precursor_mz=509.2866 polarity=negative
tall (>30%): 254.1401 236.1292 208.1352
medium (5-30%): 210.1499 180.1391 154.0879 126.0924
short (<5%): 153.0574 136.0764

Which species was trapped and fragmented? [2M-H]-. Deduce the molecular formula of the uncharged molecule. C13H21NO4. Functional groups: carboxylic acid, amide, alcohol. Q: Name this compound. 3-({[1-(hydroxymethyl)cyclopropyl]methyl}carbamoyl)cyclohexane-1-carboxylic acid. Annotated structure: O=C(O)C1CCCC(C(=O)NCC2(CO)CC2)C1. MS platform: Bruker timsTOF Pro 2. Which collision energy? 60 eV. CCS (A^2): 223.4.
